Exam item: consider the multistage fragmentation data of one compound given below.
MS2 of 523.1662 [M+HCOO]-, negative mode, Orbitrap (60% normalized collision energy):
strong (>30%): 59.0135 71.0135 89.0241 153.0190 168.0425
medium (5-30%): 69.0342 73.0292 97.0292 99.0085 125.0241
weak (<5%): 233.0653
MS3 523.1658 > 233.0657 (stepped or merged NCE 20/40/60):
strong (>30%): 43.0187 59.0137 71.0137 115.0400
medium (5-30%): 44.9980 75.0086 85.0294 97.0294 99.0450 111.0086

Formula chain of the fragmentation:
C21H31O15- -(C12H18O8)-> C9H13O7-
What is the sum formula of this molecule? C20H30O13
Can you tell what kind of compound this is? Carbohydrates and carbohydrate conjugates
Connectivity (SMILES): COc1cc(OC2OC(COC3OCC(O)C(O)C3O)C(O)C(O)C2O)cc(OC)c1OC
